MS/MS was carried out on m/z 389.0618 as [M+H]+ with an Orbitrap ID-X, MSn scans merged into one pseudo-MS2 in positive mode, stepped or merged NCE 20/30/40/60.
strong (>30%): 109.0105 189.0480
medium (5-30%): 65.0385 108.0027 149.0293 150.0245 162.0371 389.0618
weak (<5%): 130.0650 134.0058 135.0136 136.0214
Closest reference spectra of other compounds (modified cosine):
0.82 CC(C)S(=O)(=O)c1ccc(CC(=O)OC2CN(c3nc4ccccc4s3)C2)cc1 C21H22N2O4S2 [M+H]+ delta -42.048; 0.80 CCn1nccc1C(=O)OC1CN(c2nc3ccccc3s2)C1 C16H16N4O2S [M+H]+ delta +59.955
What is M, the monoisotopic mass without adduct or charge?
388.0551
Which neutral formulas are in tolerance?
C19H9FN6OS (+0.7 ppm), C18H16N2O4S2 (-1.6 ppm), C20H17ClO4S (+2.4 ppm), C24H6F2N4 (-3.9 ppm), C14H9F5N6S (+4.0 ppm); 110 CHNOPSFCl formulas within 5 ppm
What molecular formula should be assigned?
C18H16N2O4S2
Which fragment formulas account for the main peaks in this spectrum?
189.0480 C10H9N2S+; 162.0371 C9H8NS+; 109.0105 C6H5S+
Propose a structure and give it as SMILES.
CS(=O)(=O)c1cccc(C(=O)OC2CN(c3nc4ccccc4s3)C2)c1
